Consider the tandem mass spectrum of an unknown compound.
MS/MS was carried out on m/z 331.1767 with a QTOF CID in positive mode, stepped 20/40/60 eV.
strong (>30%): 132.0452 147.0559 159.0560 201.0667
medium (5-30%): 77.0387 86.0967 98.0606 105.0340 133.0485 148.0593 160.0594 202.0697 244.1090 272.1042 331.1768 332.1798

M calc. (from [M+H]+): 331.1767 - 1.0073 = 330.1694 Da
We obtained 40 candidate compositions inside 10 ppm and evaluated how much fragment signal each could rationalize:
C17H22N4O3 +0.7 ppm, 95%
C10H22N10OS -1.4 ppm, 71%
C11H23N8O2P +3.8 ppm, 55%
C10H19FN10O2 +5.4 ppm, 77%
C13H18N10O +8.8 ppm, 84%
Since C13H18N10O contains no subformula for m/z 272.1042, and C17H22N4O3 yields C14H14N3O3+, the latter is preferred.
Fragment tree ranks C17H22N4O3 first (+0.7 ppm, RDBE 9).
Annotated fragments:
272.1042 C14H14N3O3+, loss of C3H9N
244.1090 C13H14N3O2+, loss of C4H9NO
201.0667 C11H9N2O2+, loss of C6H14N2O
159.0560 C9H7N2O+, loss of C8H16N2O2
147.0559 C8H7N2O+, loss of C9H16N2O2
98.0606 C5H8NO+, loss of C12H15N3O2
86.0967 C5H12N+, loss of C12H11N3O3
77.0387 C6H5+, loss of C11H18N4O3; phenyl
The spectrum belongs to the C17H22N4O3 compound CCCNC(=O)C(C)NC(=O)CCn1ncc(=O)c2ccccc21.
Because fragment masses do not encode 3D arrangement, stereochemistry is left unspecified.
